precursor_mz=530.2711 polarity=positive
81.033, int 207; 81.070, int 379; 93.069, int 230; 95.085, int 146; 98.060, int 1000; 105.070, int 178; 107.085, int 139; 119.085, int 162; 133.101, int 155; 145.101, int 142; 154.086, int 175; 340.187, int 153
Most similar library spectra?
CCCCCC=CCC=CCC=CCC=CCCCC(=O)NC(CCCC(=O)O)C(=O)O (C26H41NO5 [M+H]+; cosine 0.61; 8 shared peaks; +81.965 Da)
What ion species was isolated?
[M+Na]+
Which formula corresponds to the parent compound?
C27H41NO8
Major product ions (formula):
154.086 C8H12NO2+; 133.101 C10H13+; 119.085 C9H11+; 105.070 C8H9+; 98.060 C5H8NO+; 93.069 C7H9+; 81.070 C6H9+; 81.033 C5H5O+
Which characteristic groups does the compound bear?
ester; amide; alcohol; epoxide
Structure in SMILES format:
CC(=O)OC(C)C=CC(=O)NC1CC(C)C(CC=C(C)C=CC2OC(C)(O)CC3(CO3)C2O)OC1C
MS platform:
Orbitrap ID-X
CE:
60% (normalized)
